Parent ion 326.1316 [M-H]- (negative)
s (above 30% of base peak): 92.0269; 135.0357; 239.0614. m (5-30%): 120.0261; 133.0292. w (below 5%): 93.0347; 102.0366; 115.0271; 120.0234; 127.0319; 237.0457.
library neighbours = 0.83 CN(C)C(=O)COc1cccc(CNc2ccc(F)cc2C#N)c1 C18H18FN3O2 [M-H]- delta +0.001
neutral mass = 327.1383
candidate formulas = C13H21F4N3S (-1.1 ppm), C18H18FN3O2 (+1.7 ppm), C8H16F3N9O2 (+3.0 ppm), C13H27ClNO4P (+6.9 ppm); 40 CHNOPSFCl formulas within 10 ppm
formula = C18H18FN3O2
precursor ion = C18H17FN3O2-
fragments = 135.0357 C7H4FN2-, 133.0292 C8H5O2-, 120.0261 C7H3FN-
smiles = CN(C)C(=O)COc1cccc(CNc2cccc(F)c2C#N)c1
instrument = Bruker timsTOF Pro 2
collision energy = 40 eV
ccs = 176.4
